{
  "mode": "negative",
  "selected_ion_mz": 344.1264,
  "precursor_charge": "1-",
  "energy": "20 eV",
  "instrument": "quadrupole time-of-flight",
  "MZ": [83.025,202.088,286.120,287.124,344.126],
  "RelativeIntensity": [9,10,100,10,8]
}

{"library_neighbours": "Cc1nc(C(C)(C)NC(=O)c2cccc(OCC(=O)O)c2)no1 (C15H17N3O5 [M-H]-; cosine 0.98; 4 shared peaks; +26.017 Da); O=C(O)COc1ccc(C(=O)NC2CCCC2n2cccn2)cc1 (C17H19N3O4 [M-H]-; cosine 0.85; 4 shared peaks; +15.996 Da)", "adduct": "[M-H]-", "candidate_formulas": "C14H26ClF2NO2S (-1.2 ppm), C11H21F2N3O7 (-3.1 ppm), C17H19N3O5 (+3.5 ppm), C15H21F2N3O2S (+4.1 ppm), C9H22Cl2FN9 (-6.5 ppm); 61 CHNOPSFCl formulas within 10 ppm", "formula": "C17H19N3O5", "fragments": "286.120 C15H16N3O3-; 202.088 C12H12NO2-; 83.025 C3H3N2O-", "smiles": "Cc1nc(C2(NC(=O)c3ccc(OCC(=O)O)cc3)CCCC2)no1", "name": "2-(4-{[1-(5-methyl-1,2,4-oxadiazol-3-yl)cyclopentyl]carbamoyl}phenoxy)acetic acid"}
